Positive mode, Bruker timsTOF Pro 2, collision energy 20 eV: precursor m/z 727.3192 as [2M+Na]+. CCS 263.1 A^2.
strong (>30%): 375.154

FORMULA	C18H20N6O2
RDBE	12
